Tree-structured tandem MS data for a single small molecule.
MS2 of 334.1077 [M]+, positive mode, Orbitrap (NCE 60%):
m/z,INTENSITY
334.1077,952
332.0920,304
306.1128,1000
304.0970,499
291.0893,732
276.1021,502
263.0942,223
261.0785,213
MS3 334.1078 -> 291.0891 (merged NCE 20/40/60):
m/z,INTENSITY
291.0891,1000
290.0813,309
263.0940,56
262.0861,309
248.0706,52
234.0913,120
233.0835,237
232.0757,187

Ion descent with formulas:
C20H16NO4+ -(C2H3O)-> C18H13NO3+
1. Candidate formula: C20H16NO4+
2. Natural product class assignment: Alkaloids > Tyrosine alkaloids
3. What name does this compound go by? Corysamine
4. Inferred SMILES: Cc1c2[n+](cc3c4c(ccc13)OCO4)CCc1cc3c(cc1-2)OCO3
